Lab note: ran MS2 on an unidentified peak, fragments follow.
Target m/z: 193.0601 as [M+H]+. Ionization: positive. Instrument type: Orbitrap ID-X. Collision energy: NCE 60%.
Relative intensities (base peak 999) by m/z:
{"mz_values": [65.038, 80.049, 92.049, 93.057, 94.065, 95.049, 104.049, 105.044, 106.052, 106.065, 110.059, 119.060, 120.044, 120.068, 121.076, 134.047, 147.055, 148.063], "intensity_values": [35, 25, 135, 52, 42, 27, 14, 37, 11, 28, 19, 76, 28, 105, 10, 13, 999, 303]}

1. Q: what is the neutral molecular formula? C9H8N2O3
2. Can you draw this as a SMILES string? O=C(O)Cc1ccc2[nH]c(=O)[nH]c2c1
